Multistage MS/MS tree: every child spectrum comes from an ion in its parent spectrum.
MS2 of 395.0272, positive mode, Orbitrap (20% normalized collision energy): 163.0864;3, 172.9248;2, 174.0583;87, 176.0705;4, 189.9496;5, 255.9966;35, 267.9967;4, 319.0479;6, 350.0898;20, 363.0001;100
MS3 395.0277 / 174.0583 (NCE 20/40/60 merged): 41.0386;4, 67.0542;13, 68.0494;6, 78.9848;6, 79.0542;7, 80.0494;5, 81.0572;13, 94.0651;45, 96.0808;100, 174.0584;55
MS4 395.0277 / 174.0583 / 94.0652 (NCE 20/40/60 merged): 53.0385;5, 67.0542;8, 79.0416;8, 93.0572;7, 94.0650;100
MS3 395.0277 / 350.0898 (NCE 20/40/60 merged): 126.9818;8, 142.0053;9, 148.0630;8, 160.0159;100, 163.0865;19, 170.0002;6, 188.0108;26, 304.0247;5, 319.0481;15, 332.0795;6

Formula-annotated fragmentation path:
C13H20BrN2O5S+, minus C6H8BrNO3 gives C7H12NO2S+, minus CH4O2S gives C6H8N+
Precursor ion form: [M+H]+. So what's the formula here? C13H19BrN2O5S. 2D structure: COC1(CNC(=O)c2ccc(Br)o2)CCN(S(C)(=O)=O)CC1.
